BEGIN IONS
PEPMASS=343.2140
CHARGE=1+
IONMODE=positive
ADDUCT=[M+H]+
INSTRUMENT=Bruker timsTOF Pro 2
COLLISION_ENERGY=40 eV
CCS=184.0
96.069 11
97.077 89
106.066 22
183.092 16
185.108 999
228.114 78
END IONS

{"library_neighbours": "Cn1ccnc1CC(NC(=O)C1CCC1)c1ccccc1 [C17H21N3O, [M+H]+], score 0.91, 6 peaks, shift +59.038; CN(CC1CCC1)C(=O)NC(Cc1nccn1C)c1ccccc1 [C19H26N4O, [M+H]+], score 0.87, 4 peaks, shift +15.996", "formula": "C19H26N4O2", "fragments": "228.114 C13H14N3O+, 185.108 C12H13N2+, 97.077 C5H9N2+", "smiles": "Cn1ccnc1CC(NC(=O)NC1(CO)CCCC1)c1ccccc1"}
